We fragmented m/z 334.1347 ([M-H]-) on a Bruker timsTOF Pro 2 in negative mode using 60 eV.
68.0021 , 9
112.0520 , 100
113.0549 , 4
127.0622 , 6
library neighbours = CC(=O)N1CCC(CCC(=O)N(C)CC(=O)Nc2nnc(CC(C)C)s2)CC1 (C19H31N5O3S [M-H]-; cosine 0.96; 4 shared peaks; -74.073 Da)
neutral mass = 335.1416
formula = C15H21N5O2S
smiles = Cc1c[nH]cc1C(=O)N(C)CC(=O)Nc1nnc(CC(C)C)s1
